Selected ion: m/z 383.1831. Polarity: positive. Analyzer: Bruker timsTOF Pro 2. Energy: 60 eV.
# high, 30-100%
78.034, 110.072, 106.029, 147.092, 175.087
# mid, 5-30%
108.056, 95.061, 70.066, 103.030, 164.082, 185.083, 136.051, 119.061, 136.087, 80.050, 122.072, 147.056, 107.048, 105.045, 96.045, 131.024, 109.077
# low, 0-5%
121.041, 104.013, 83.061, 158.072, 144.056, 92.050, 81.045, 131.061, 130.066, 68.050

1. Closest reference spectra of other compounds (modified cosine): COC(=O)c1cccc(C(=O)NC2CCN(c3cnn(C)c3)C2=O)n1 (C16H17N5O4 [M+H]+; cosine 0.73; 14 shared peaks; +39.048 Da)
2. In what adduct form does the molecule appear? [M+H]+
3. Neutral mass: 382.1753
4. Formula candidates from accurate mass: C19H22N6O3 (+1.3 ppm), C17H32FO4PS (+4.0 ppm), C15H30N2O7S (-4.1 ppm); 84 CHNOPSFCl formulas within 10 ppm
5. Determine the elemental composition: C19H22N6O3
6. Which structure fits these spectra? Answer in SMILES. Cn1cc(N2CCC(NC(=O)c3cccc(C(=O)N4CCCC4)n3)C2=O)cn1
